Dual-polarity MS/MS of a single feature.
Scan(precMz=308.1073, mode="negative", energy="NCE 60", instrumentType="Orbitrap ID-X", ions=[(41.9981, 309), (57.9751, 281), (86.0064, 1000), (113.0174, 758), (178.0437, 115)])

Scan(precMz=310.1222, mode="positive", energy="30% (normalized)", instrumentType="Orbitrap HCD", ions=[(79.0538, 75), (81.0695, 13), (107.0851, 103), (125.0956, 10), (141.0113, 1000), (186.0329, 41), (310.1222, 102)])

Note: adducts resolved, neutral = 309.1146 from 308.1073 as [M-H]-; 309.1149 from 310.1222 as [M+H]+.
formula	C14H19N3O3S
fragments	from the [M+H]+ precursor, 186.0329 C6H8N3O2S+, 141.0113 C5H5N2OS+, 107.0851 C8H11+, 79.0538 C6H7+
smiles	Cc1ncc(NC(=O)C(=O)NC2CC3CC(CO)CC32)s1
name	rac-N-[(1R,5R,6S)-3-(hydroxymethyl)bicyclo[3.2.0]heptan-6-yl]-N'-(2-methyl-1,3-thiazol-5-yl)ethanediamide
